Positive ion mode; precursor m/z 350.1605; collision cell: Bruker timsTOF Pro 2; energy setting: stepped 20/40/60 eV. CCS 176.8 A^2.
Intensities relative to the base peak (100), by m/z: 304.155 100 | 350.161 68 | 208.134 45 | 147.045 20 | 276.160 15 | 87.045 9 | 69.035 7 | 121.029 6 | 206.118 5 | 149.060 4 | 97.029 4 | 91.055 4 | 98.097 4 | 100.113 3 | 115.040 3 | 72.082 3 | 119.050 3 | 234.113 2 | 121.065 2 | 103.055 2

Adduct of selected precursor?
[M+H]+
Which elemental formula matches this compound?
C18H23NO6
Name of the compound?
rac-(2R,5S)-5-{[(2,3-dihydro-1,4-benzodioxin-2-yl)methyl](propyl)carbamoyl}oxolane-2-carboxylic acid
Best-matching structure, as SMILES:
CCCN(CC1COc2ccccc2O1)C(=O)C1CCC(C(=O)O)O1
